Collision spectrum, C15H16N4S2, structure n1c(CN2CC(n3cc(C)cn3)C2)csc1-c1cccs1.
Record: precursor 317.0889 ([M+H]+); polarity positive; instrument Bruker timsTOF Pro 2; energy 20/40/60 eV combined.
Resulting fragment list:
Dominant: [179.9944 [C8H6NS2+], 317.0894 [C15H17N4S2+], 235.0374 [C11H11N2S2+]]
Intermediate: [70.9957, 110.0065 [C5H4NS+], 206.0105 [C10H8NS2+]]
Minor: [181.9924, 121.0759 [C7H9N2+], 152.9841, 262.0493]
CCS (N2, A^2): 174.8
